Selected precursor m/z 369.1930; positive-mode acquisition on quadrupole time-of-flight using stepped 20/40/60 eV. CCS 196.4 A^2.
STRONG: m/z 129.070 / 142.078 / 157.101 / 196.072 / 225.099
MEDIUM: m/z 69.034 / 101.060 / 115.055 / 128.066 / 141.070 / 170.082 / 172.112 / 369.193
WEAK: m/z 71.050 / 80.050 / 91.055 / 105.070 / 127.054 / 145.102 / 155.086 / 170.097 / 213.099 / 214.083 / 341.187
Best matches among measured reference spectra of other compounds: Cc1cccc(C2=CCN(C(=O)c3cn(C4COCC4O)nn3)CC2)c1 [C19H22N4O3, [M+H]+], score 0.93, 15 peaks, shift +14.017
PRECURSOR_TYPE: [M+H]+
So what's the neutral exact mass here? 368.1848
Formula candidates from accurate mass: C11H26FN8O3P (+2.1 ppm), C20H24N4O3 (+2.4 ppm), C10H25FN10O2S (-2.6 ppm), C11H29N8O2PS (-4.0 ppm), C16H20N10O (+9.7 ppm); 58 CHNOPSFCl formulas within 10 ppm
Which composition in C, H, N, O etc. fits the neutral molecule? C20H24N4O3
Note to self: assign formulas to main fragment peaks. 225.099 C9H13N4O3+; 157.101 C12H13+; 142.078 C11H10+
Which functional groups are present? amide; methoxy; benzene ring
Predicted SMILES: COC1COCC1n1cc(C(=O)N2CC=C(c3ccccc3C)CC2)nn1
